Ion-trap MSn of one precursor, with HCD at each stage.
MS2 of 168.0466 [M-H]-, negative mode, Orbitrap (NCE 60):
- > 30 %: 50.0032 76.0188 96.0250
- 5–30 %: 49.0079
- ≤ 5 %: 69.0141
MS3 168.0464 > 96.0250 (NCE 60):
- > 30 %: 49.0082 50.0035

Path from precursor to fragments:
C8H7FNO2- -(C3H4O2)-> C5H3FN-
Question: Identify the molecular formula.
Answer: C8H8FNO2
Question: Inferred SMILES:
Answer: O=C(O)CCc1cncc(F)c1
